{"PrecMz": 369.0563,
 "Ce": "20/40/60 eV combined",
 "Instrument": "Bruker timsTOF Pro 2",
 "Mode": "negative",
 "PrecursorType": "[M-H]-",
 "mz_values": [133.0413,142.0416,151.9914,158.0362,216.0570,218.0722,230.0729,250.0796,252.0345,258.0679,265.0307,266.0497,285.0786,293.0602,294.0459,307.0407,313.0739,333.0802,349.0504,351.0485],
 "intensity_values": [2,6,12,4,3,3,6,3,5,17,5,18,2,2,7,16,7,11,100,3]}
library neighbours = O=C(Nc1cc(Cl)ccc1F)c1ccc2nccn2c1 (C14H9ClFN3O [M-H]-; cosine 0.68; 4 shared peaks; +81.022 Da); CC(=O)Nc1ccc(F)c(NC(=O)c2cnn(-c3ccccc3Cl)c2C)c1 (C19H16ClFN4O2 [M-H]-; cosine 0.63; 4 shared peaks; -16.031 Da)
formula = C18H12ClFN4O2
smiles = Cc1onc(-c2c(F)cccc2Cl)c1C(=O)Nc1nc2ccccc2[nH]1
